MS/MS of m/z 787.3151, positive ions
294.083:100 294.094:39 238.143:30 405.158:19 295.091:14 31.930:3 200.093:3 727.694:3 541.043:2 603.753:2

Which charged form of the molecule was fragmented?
[2M+Na]+
State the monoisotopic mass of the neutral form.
382.1641
Top-ranked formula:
C20H22N4O4
Functional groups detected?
carboxylic acid; amide; benzene ring; piperidine; pyrimidine
Top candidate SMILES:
Cc1ncc(C(=O)Nc2cccc(C(=O)N3CCCCC3C(=O)O)c2)c(C)n1
Which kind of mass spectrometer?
Bruker timsTOF Pro 2
CE:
60 eV
CCS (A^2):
274.7
